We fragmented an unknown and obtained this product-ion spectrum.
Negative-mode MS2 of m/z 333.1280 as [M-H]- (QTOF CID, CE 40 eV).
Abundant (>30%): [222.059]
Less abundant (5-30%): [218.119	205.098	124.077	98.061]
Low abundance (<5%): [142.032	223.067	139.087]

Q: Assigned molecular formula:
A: C17H22N2O3S
Q: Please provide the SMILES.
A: O=C(NC1CCCc2occc21)C1CSCN1C(=O)C1CCC1
